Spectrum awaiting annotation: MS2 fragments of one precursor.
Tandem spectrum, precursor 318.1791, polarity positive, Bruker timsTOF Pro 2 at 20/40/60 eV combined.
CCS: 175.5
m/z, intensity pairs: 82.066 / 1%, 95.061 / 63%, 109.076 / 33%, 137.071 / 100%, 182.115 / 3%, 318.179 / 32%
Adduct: [M+H]+
Formula: C15H22F3N3O
Smiles: CN(C(=O)CCc1ccn(C)n1)C1CCC(C(F)(F)F)CC1
